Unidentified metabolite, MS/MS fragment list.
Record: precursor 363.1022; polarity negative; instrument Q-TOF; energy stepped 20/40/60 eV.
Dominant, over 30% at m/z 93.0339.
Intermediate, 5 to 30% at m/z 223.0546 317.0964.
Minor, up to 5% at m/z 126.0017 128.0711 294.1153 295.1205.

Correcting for [M+HCOO]-, the parent compound comes out at 363.1022 - 44.9982 = 318.1040 Da.
Formula: C16H18N2O3S, +0.6 ppm, RDBE 9 (one of 64 candidates at 10 ppm).
Explained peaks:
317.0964 C16H17N2O3S-, loss of formic acid from the adduct (CH2O2)
223.0546 C10H11N2O2S-, loss of C7H8O3
93.0339 C6H5O-, loss of C11H14N2O4S
Fragment-to-structure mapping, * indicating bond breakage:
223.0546 *CC(CC)NC(=O)c1cc(C(N)=O)cs1
93.0339 *Oc1ccccc1
Our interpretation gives N2-(1-phenoxybutan-2-yl)thiophene-2,4-dicarboxamide (C16H18N2O3S): N(C(=O)c1cc(C(N)=O)cs1)C(CC)COc1ccccc1
Positional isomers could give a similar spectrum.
